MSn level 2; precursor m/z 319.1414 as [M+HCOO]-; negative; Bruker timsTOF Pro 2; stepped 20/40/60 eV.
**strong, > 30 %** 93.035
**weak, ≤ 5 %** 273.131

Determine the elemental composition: C14H18N4O2. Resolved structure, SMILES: Cn1nccc1CNC(=O)NCCOc1ccccc1.
